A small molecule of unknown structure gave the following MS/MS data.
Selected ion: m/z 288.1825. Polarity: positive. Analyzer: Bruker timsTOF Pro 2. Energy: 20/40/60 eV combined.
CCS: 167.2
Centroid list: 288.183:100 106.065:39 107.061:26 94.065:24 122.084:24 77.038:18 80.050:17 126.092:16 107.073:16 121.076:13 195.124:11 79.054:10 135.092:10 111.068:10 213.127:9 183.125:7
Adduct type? [M+H]+. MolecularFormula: C15H21N5O. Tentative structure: COC1CN(Cc2ccncc2C)CC1c1cn(C)nn1.
